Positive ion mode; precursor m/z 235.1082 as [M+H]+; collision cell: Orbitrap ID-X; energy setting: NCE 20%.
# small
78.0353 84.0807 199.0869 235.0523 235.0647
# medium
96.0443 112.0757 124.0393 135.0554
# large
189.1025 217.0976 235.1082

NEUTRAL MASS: 234.1004
FORMULA: C12H14N2O3
SMILES: O=C(O)C1CCN(C(=O)c2ccccn2)CC1
